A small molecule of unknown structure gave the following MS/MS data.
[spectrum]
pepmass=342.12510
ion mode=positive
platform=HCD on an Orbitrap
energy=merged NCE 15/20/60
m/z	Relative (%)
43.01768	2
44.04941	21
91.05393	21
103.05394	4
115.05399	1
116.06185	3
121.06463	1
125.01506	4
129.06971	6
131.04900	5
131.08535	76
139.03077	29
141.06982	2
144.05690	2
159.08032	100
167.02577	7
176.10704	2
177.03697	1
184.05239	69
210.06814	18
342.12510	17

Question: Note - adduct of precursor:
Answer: [M+H]+
Question: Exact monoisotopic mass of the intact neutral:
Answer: 341.1183
Question: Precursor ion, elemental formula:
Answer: C20H21ClNO2+
Question: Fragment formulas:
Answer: 184.05239 C9H11ClNO+; 159.08032 C11H11O+; 131.08535 C10H11+
Question: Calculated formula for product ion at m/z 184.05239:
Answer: C9H11ClNO+
Question: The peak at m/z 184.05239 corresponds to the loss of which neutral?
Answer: C11H10O
Question: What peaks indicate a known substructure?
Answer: 125.01506 = chlorobenzyl; 91.05393 = benzyl/tropylium
Question: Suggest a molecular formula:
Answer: C20H20ClNO2
Question: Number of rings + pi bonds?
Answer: 11
Question: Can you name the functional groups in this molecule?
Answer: amide, benzene ring, furan, aryl chloride
Question: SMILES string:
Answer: CC(Cc1cc2ccccc2o1)NC(=O)CCc1cccc(Cl)c1
